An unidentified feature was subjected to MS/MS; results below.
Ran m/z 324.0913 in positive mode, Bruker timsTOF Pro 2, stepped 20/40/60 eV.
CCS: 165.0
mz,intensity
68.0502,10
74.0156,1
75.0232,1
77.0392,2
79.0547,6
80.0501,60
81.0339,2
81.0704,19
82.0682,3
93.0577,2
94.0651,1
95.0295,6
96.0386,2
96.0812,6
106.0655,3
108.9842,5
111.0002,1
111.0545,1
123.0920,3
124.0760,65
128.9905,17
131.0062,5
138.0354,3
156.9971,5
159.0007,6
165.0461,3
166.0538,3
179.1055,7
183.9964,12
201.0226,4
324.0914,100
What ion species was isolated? [M+H]+
Neutral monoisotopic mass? 323.0837
What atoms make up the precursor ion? C15H16ClFN3O2+
MS2 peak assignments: 128.9905 C6H3ClF+, 81.0704 C6H9+, 68.0502 C4H6N+
Fragment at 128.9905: C6H3ClF+
Precursor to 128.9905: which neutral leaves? C9H13N3O2
Suggest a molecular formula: C15H15ClFN3O2
What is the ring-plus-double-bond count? 9
Substructure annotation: secondary amine, benzene ring, pyrrolidine, aryl fluoride, aryl chloride
Structure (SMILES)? Fc1cc(OCc2noc(C3CC4CCC3N4)n2)ccc1Cl
